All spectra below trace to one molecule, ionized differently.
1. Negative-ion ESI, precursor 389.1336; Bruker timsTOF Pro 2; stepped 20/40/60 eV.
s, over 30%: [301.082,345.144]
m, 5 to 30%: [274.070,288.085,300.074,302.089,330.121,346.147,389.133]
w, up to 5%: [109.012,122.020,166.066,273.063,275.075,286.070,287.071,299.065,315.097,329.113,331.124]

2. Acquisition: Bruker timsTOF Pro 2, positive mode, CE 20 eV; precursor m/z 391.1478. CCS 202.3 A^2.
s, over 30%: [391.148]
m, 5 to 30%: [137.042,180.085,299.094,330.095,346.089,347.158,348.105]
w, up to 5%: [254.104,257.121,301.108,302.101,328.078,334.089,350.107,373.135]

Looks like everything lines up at 390.1409 from 389.1336 as [M-H]-; 390.1405 from 391.1478 as [M+H]+ neutral.
What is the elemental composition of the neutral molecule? C23H22N2O2S
Which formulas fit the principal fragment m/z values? from the [M+H]+ precursor, 348.105 C21H18NO2S+; 347.158 C22H23N2S+; 346.089 C21H16NO2S+; 330.095 C21H16NOS+; 299.094 C20H13NO2+
Candidate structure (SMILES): CCN1CC(=Cc2ccc(SC)cc2)c2nc3ccccc3c(C(=O)O)c2C1
Compound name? 2-ethyl-4-{[4-(methylsulfanyl)phenyl]methylidene}-1H,2H,3H,4H-benzo[b]1,6-naphthyridine-10-carboxylic acid
